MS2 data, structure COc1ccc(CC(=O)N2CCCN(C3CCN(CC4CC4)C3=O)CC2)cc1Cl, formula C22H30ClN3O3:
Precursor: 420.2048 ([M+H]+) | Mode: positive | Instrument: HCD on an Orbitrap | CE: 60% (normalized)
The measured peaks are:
55.0541: 20 = C4H7+
56.0494: 16 = C3H6N+
58.0650: 35 = C3H8N+
70.0649: 13 = C4H8N+
84.0806: 77 = C5H10N+
86.0962: 13 = C5H12N+
127.1228: 100 = C7H15N2+
155.0257: 96 = C8H8ClO+
181.1336: 17 = C10H17N2O+
238.1915: 24 = C13H24N3O+
240.0788: 17 = C12H15ClNO2+
252.0788: 23 = C13H15ClNO2+
